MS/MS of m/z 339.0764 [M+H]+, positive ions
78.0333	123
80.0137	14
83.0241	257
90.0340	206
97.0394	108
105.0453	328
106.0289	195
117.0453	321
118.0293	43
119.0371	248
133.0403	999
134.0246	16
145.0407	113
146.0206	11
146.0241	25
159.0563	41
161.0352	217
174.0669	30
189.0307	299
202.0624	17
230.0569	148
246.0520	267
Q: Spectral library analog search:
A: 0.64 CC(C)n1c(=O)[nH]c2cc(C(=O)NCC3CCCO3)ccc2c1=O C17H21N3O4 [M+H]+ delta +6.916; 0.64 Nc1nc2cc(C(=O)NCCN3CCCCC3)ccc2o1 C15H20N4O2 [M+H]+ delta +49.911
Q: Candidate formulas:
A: C7H20Cl2N6O3S (-1.0 ppm), C10H15FN4O6S (-1.5 ppm), C13H14N4O5S (+1.9 ppm), C11H8F6N6 (-6.9 ppm); 112 CHNOPSFCl formulas within 10 ppm
Q: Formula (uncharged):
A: C13H14N4O5S
Q: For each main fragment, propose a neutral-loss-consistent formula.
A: 230.0569 C11H8N3O3+; 106.0289 C6H4NO+; 97.0394 C4H5N2O+; 90.0340 C6H4N+; 83.0241 C3H3N2O+
Q: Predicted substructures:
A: sulfonamide, benzene ring
Q: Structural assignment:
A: Cc1noc(Cn2c(=O)oc3cc(S(=O)(=O)N(C)C)ccc32)n1
Q: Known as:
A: N,N-dimethyl-3-[(3-methyl-1,2,4-oxadiazol-5-yl)methyl]-2-oxo-2,3-dihydro-1,3-benzoxazole-6-sulfonamide
Q: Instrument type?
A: Bruker timsTOF Pro 2
Q: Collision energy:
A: 40 eV
Q: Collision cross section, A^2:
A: 178.7
